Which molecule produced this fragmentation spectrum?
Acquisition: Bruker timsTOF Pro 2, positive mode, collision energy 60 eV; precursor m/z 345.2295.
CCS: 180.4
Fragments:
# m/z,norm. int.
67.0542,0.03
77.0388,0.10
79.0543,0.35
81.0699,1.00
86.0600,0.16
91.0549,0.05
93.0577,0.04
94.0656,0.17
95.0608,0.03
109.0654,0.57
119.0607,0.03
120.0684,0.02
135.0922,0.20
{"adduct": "[M+H]+", "neutral_mass": "344.2212", "precursor_ion": "C19H29N4O2+", "formula": "C19H28N4O2", "smiles": "Cn1nc(C2CC2)cc1CNC(=O)C1CCCCC1N1CCCC1=O"}
